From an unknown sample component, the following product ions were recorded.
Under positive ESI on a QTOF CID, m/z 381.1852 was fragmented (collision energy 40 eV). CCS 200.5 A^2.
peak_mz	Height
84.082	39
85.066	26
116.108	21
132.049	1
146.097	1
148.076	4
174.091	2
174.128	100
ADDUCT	[M+H]+
FORMULA	C19H28N2O4S
SMILES	COC1CC(N(C)C(=O)Cc2ccc(S(=O)(=O)N3CCCCC3)cc2)C1
NAME	N-methyl-2-[4-(piperidine-1-sulfonyl)phenyl]-N-[(1s,3s)-3-methoxycyclobutyl]acetamide
